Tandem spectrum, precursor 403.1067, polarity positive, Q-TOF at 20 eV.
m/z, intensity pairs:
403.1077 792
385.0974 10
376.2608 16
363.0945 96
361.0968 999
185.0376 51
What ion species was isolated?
[M+H]+
Give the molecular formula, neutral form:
C18H18N4O5S
Functional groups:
amide, methoxy, sulfonamide, benzene ring
Structural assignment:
COc1ccc(NC(C)=O)cc1NC(=O)CN1C=Nc2ccccc2S1(=O)=O
Identity:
2-(1,1-dioxo-2H-1lambda6,2,4-benzothiadiazin-2-yl)-N-(5-acetamido-2-methoxyphenyl)acetamide
